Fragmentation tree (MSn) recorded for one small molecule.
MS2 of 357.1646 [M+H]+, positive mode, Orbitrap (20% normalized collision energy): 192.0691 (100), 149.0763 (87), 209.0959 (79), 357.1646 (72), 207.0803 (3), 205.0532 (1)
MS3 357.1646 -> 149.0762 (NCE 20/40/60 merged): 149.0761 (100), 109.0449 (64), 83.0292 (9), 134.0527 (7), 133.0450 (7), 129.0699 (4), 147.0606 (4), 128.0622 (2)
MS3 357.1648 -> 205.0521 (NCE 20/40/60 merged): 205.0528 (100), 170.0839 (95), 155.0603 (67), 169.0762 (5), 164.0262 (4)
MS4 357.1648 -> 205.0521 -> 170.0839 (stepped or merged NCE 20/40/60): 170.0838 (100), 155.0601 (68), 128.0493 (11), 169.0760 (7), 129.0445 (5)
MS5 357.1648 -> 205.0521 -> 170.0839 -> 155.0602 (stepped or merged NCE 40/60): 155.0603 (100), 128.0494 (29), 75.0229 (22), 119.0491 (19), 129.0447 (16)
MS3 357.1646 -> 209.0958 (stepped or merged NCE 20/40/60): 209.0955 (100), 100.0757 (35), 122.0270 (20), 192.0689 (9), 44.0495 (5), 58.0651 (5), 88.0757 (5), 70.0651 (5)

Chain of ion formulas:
C17H26FN2O3S+ -(C7H16N2O3S)-> C10H10F+
C17H26FN2O3S+ -(C10H9F)-> C7H17N2O3S+
- Assigned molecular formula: C17H25FN2O3S
- Assigned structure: O=S(=O)(CCCN1CCOCC1)NC1CCCc2ccc(F)cc21
